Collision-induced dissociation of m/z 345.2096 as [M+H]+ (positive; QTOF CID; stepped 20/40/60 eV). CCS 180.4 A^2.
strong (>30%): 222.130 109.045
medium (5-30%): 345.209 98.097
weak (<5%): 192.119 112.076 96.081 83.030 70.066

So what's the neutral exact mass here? 344.2012. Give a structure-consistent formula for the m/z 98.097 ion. C6H12N+. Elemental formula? C19H25FN4O. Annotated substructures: tertiary amine; benzene ring; piperidine; aryl fluoride. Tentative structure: Cc1nnc(CN2CCCC(OCc3ccccc3F)C2)n1C1CC1. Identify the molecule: (3S)-1-[(4-cyclopropyl-5-methyl-4H-1,2,4-triazol-3-yl)methyl]-3-[(2-fluorophenyl)methoxy]piperidine.
